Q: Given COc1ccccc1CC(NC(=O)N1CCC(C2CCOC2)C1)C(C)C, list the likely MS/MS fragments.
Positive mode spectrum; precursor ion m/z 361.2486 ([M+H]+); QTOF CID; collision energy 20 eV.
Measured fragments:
91.0546: 2% <C7H7+>; 121.0651: 34% <C8H9O+>; 140.1074: 4% <C8H14NO+>; 142.1230: 72% <C8H16NO+>; 168.1022: 28% <C9H14NO2+>; 177.1278: 3% <C12H17O+>
185.1287: 33% <C9H17N2O2+>; 361.2489: 100% <C21H33N2O3+>
CCS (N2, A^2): 189.8
